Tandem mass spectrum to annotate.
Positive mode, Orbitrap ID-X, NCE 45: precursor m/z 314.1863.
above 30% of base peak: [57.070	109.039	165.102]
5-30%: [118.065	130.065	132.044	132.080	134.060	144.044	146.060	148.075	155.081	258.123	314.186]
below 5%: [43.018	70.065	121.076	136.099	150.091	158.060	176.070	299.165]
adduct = [M+H]+
fragments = 258.123 C14H16N3O2+, 165.102 C9H13N2O+, 132.080 C9H10N+, 109.039 C5H5N2O+, 57.070 C4H9+
neutral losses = C4H8 (butene) to 258.123
diagnostic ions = 57.070 = butyl cation
formula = C18H23N3O2
smiles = c1cccc2c1C(CO)CN2C(=O)c1cc(C(C)(C)C)nn1C
